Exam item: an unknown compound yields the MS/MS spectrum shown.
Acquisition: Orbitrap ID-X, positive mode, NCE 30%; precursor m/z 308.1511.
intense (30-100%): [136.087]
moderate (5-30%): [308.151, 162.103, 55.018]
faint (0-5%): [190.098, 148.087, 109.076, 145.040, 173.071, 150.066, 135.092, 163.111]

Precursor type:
[M+H]+
Monoisotopic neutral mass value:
307.1433
Parent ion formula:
C17H18N5O+
Major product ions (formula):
162.103 C9H12N3+, 136.087 C7H10N3+
What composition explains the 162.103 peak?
C9H12N3+
Mass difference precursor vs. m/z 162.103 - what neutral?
C8H6N2O
What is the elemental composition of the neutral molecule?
C17H17N5O
Degrees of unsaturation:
12
Which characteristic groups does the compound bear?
aniline nitrogen; benzene ring
Structural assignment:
c1(N2CC(c3nc(-c4ccccc4)no3)C2)nc(C)cnc1C
